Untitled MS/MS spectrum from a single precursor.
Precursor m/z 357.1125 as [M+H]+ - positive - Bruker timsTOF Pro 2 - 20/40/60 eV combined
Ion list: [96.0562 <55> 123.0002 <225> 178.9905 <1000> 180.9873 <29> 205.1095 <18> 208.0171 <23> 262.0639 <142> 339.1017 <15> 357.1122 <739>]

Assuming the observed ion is [M+H]+, M is 357.1125 - 1.0073 = 356.1052 Da.
Accurate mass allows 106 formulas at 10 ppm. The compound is C18H17ClN4O2 (+3.4 ppm, 12 rings plus double bonds).
Assign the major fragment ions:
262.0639 C14H13ClNO2+, loss of C4H5N3
178.9905 C9H4ClO2+, loss of C9H14N4
123.0002 C7H4Cl+, loss of C11H14N4O2
96.0562 C4H6N3+, loss of C14H12ClNO2
These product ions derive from c1ccnnc1NC1CCN(C(=O)c2cc3cc(Cl)ccc3o2)CC1, molecular formula C18H17ClN4O2.
Isomers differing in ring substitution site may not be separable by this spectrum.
